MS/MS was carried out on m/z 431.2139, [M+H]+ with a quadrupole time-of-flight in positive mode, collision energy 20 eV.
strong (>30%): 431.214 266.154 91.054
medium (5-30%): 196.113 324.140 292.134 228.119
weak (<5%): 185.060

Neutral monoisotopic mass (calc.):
430.2057
Best-matching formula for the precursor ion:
C27H28FN2O2+
Assign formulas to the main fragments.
324.140 C20H19FNO2+; 292.134 C19H18NO2+; 266.154 C18H20NO+; 196.113 C14H14N+; 91.054 C7H7+
m/z 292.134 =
C19H18NO2+
To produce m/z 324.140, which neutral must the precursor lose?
C7H9N
Notable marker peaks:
91.054 = benzyl/tropylium
Formula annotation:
C27H27FN2O2
Compute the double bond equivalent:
15
Substructures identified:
amide; lactam; benzene ring; aryl fluoride
Report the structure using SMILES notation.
O=C(NCCc1ccc(F)cc1)C1CCC(=O)N(Cc2ccccc2)C1c1ccccc1
